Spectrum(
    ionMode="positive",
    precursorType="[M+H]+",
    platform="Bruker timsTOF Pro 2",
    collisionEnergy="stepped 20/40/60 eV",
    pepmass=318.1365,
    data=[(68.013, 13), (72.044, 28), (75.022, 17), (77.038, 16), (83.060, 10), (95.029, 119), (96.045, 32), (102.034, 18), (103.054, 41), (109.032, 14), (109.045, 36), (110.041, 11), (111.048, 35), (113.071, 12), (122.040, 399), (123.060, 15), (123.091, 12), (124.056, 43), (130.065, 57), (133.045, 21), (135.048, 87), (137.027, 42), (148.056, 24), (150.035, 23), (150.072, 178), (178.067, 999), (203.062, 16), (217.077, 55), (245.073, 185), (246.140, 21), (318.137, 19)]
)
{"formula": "C15H16FN5O2", "smiles": "CN(C)C(=O)c1cn(C2CCN(c3ccccc3F)C2=O)nn1"}
